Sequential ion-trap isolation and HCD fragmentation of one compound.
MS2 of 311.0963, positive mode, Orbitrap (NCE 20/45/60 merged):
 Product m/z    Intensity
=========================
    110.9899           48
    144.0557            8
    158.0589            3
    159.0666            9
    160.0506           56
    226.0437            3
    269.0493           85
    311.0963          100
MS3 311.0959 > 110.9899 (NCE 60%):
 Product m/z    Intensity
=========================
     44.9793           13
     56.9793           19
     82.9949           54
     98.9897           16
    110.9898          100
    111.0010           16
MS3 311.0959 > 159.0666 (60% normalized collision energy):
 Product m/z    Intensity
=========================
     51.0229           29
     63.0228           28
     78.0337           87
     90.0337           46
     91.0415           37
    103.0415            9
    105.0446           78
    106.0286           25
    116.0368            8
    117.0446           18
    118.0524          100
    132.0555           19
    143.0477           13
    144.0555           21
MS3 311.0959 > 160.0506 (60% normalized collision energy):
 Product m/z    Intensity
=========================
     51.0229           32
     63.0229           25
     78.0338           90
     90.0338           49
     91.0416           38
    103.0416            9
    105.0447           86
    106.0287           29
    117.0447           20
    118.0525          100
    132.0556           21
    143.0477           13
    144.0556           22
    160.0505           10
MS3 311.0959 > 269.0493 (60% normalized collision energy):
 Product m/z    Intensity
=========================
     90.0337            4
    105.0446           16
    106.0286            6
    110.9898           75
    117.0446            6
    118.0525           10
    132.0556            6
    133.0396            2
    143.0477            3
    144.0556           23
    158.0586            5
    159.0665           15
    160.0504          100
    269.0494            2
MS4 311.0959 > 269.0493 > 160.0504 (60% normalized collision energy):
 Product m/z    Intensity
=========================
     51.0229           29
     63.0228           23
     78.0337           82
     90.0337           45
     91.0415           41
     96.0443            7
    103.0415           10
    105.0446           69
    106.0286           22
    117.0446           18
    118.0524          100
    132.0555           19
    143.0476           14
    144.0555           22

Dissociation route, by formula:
C16H15N4OS+ -(C8H8OS)-> C8H7N4+
C16H15N4OS+ -(C3H6)-> C13H9N4OS+
Adduct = [M+H]+
Formula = C16H14N4OS
Name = 1-(PROPAN-2-YL)-6-[5-(THIOPHEN-2-YL)-1,2,4-OXADIAZOL-3-YL]-1H-1,3-BENZODIAZOLE
Smiles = o1nc(-c2ccc3ncn(C(C)C)c3c2)nc1-c1cccs1
